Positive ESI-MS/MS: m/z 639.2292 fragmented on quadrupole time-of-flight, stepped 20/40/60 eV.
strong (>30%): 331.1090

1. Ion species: [2M+Na]+
2. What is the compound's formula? C15H20N2O3S
3. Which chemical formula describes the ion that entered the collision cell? C30H40N4NaO6S2+
4. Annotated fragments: 331.1090 C15H20N2NaO3S+
